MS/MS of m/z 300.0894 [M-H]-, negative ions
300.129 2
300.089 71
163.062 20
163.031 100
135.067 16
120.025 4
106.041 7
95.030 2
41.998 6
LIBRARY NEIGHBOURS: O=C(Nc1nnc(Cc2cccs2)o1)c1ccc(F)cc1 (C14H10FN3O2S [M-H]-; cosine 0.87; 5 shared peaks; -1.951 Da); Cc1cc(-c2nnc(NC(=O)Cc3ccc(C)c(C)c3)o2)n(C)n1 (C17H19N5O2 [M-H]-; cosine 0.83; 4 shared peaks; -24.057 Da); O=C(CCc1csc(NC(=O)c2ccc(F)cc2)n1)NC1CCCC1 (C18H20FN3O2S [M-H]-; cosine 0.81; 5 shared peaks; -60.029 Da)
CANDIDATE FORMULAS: C13H16FNO6 (+1.7 ppm), C14H12FN5O2 (-2.7 ppm), C9H21ClN3O4P (+2.8 ppm); 18 CHNOPSFCl formulas within 5 ppm
FORMULA: C14H12FN5O2
SMILES: Cc1cc(-c2nnc(NC(=O)c3ccc(F)cc3)o2)n(C)n1
INSTRUMENT: Orbitrap ID-X
COLLISION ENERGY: merged NCE 20/30/60
